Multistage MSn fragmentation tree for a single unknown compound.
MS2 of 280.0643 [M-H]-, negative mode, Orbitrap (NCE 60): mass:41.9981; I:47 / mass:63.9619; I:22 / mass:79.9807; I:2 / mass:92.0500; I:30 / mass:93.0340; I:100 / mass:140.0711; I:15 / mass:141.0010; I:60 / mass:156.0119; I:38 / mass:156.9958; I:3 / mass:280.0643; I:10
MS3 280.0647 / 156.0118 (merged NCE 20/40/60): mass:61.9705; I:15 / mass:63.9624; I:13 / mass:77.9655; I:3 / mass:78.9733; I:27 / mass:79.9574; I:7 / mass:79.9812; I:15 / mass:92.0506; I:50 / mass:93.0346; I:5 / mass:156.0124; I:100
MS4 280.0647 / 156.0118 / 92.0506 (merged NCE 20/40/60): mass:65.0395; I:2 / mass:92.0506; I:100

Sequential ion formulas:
C13H14NO4S-, minus C7H8O2 gives C6H6NO2S-, minus O2S gives C6H6N-
Molecular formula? C13H15NO4S. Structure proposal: O=C(NS(=O)(=O)c1ccccc1)C1CC2CCC1O2.
